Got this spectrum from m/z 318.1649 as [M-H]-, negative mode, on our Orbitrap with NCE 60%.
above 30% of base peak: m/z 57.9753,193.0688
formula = C17H25N3OS
smiles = CN1CCN(C(=S)NC(=O)c2ccc(C(C)(C)C)cc2)CC1
